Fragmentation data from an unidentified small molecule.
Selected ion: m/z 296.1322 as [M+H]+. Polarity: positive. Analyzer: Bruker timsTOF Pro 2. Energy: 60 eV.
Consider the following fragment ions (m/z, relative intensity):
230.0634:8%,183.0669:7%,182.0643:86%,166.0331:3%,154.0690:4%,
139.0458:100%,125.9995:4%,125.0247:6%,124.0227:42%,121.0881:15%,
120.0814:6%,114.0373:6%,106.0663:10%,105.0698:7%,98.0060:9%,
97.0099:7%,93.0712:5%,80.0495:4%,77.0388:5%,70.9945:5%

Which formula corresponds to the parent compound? C15H21NO3S
What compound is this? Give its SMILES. COC(=O)c1cc(C(C)(C)C)sc1NC(=O)C1CCC1
Record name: methyl 5-tert-butyl-2-cyclobutaneamidothiophene-3-carboxylate
